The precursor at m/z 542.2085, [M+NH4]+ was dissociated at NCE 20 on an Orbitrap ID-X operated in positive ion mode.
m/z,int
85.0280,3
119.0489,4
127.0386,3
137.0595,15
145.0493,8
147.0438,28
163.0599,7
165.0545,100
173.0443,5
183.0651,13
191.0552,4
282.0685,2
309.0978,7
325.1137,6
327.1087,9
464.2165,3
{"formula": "C21H32O15", "smiles": "C1(O)C(O)C(COC2OC(CO)C(O)C(O)C2O)OC(OC2OC=CC3C(O)C4OC4(CO)C23)C1O", "name": "Rehmannioside A"}
